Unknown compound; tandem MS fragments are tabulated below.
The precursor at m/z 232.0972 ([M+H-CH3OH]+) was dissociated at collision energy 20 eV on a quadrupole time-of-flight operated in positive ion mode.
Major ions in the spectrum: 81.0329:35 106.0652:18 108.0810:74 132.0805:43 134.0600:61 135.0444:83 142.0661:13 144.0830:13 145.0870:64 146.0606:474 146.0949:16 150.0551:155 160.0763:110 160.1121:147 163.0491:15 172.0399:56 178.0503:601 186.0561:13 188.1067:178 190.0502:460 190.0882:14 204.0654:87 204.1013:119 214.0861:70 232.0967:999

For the [M+H-CH3OH]+ case the neutral comes to 232.0972 + 31.0189 = 263.1161 Da.
10 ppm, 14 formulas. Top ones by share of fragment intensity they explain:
C7H17N7O2S -1.2 ppm, 58%
C14H17NO4 +1.4 ppm, 99%
C9H18ClN5O2 +4.7 ppm, 81%
C8H18N5O3P +5.4 ppm, 91%
C7H14FN7O3 +7.3 ppm, 54%
Note: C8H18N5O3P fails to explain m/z 160.1121, but C14H17NO4 accounts for it as C11H14N+.
C14H17NO4 (+1.4 ppm, RDBE 7) gives the best fit to the product ions.
Assigned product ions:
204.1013 C12H14NO2+, loss of carbon monoxide (CO)
204.0654 C11H10NO3+, loss of ethylene (C2H4)
190.0502 C10H8NO3+, loss of C3H6
188.1067 C12H14NO+, loss of carbon dioxide (CO2)
178.0503 C9H8NO3+, loss of C4H6
160.1121 C11H14N+, loss of C2O3
160.0763 C10H10NO+, loss of C3H4O2
150.0551 C8H8NO2+, loss of C5H6O
146.0606 C9H8NO+, loss of C4H6O2
For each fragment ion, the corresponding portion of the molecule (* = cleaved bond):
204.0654 *C(=O)c1ccc(NC(=O)C(*)OC)cc1C
190.0502 *C(*)C(=O)Nc1ccc(C(=O)O)c(C)c1
188.1067 *c1ccc(NC(=O)C(*)C2CC2)cc1C
178.0503 *C(=O)Nc1ccc(C(=O)O)c(C)c1
Spectrum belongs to 4-(2-cyclopropyl-2-methoxyacetamido)-2-methylbenzoic acid (C14H17NO4); structure given as COC(C(=O)Nc1ccc(C(=O)O)c(C)c1)C1CC1.
Be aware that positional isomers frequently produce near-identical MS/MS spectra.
